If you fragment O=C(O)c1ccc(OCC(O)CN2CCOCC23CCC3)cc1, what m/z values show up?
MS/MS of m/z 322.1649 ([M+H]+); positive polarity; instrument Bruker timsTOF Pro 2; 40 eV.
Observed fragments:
(77.0383 12) <C6H5+>|(79.0544 19) <C6H7+>|(100.0760 63) <C5H10NO+>|(105.0703 56) <C8H9+>|(121.0286 18) <C7H5O2+>|(133.0649 23) <C9H9O+>|(140.1069 11) <C8H14NO+>|(151.0393 50) <C8H7O3+>|(177.0549 47) <C10H9O3+>|(238.1078 100) <C12H16NO4+>|(294.1339 12) <C15H20NO5+>|(322.1657 12) <C17H24NO5+>
